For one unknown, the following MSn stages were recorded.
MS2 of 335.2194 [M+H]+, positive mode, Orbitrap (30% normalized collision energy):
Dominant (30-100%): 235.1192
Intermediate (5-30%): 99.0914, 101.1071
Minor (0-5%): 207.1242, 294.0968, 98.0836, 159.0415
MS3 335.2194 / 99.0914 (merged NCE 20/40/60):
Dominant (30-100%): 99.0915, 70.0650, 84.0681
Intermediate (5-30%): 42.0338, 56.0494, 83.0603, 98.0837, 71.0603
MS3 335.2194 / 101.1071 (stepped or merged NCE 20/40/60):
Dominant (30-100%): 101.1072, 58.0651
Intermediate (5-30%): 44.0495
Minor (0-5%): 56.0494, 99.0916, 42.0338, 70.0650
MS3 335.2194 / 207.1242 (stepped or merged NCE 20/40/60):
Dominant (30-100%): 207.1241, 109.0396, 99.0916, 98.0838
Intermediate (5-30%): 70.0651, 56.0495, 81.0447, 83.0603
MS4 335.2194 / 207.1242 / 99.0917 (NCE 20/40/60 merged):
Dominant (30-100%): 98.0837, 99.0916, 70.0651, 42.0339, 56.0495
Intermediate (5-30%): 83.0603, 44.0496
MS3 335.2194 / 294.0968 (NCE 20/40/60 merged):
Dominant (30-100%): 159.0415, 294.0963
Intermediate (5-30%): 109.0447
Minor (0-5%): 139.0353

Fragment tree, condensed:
C16H27N6O2+, minus C11H16N4O2 gives C5H11N2+
C16H27N6O2+, minus C11H14N4O2 gives C5H13N2+
C16H27N6O2+, minus C6H12N2O gives C10H15N4O+, minus C5H4N2O gives C5H11N2+
C16H27N6O2+, minus CH15N gives C15H12N5O2+
1. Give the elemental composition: C16H26N6O2
2. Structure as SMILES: CN1CCN(C(=O)Cc2[nH]ncc2C(=O)N2CCN(C)CC2)CC1
